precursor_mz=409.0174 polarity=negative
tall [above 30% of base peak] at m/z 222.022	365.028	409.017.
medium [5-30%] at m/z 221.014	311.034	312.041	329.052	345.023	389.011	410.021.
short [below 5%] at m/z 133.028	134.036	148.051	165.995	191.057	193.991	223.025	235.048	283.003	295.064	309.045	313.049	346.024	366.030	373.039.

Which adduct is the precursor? [M-H]-
Enter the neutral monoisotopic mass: 410.0252
State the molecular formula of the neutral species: C16H12ClFN4O4S
Which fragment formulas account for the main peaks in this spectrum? 389.011 C16H10ClN4O4S-, 365.028 C15H11ClFN4O2S-, 329.052 C15H10FN4O2S-, 235.048 C9H7N4O4-, 221.014 C8H5N4O2S-, 191.057 C8H7N4O2-
Enter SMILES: O=C(O)CCc1nc2c(=O)[nH]c(SCc3c(F)cccc3Cl)nc2nc1O
MS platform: Bruker timsTOF Pro 2
CE: 20/40/60 eV combined
Collision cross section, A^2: 193.2
